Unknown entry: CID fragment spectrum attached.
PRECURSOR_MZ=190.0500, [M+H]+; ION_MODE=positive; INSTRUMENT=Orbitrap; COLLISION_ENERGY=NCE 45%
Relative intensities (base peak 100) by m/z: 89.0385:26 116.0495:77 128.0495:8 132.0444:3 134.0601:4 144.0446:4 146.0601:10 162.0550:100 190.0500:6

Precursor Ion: C10H8NO3+
Formula: C10H7NO3
Smiles: Oc1c(C(=O)O)ncc2ccccc12
